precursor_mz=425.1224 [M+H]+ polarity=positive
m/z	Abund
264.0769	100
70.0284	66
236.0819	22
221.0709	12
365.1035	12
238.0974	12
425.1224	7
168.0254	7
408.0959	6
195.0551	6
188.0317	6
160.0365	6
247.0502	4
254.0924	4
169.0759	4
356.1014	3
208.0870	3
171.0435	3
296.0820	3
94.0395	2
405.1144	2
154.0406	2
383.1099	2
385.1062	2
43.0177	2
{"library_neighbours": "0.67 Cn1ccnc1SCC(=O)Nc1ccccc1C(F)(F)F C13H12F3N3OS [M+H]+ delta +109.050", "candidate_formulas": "C22H15F3N4O2 (+1.0 ppm), C12H16F4N10OS (-3.3 ppm), C20H21FO9 (-4.3 ppm); 125 CHNOPSFCl formulas within 5 ppm", "formula": "C22H15F3N4O2", "fragments": "365.1035 C22H13N4O2+; 264.0769 C15H10N3O2+; 238.0974 C14H12N3O+; 236.0819 C14H10N3O+; 221.0709 C14H9N2O+", "smiles": "Nc1nccc(Oc2ccc3c(C(=O)Nc4cccc(C(F)(F)F)c4)cccc3c2)n1", "instrument": "Orbitrap ID-X", "collision_energy": "45% (normalized)"}
